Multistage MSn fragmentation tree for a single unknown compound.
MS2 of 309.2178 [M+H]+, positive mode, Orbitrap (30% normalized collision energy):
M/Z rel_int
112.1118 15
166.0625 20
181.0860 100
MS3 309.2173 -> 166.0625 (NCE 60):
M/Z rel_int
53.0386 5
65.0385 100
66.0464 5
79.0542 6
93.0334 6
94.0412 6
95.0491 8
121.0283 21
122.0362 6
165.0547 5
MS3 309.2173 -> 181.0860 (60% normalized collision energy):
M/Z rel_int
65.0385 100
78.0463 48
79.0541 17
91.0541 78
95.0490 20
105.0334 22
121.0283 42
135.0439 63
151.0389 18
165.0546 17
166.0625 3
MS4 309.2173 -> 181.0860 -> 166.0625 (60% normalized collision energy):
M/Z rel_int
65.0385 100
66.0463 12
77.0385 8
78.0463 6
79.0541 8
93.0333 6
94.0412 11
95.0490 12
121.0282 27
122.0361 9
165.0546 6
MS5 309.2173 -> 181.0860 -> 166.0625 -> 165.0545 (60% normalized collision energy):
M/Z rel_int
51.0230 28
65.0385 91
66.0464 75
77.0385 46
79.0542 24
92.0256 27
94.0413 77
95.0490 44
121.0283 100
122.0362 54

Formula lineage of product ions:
C17H29N2O3+ -(C8H19N2)-> C9H10O3+
C17H29N2O3+ -(C7H16N2)-> C10H13O3+ -(CH3)-> C9H10O3+ -(H)-> C9H9O3+
- Formula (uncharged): C17H28N2O3
- Tentative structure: CCN1CCCC1CNCc1ccc(OC)c(OC)c1OC
